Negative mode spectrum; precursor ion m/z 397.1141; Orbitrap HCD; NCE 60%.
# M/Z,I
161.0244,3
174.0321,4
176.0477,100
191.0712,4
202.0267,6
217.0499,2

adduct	[M-H]-
formula	C18H22O10
smiles	COc1cc2occc2c(OC2OC(CO)C(O)C(O)C2O)c1CCC(=O)O
name	5-Benzofuranpropanoic acid, 4-(beta-D-glucopyranosyloxy)-6-methoxy-
